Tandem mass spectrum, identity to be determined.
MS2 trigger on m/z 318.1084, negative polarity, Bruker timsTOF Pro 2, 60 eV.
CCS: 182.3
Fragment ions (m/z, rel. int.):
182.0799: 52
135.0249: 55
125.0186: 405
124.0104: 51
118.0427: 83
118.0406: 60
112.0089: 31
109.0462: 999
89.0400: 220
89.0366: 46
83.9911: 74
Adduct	[M-H]-
Formula	C16H18FN3OS
Groups	amide; tertiary amine; benzene ring; thiazole; aryl fluoride
Smiles	CCN1CCc2nc(NC(=O)Cc3cccc(F)c3)sc2C1
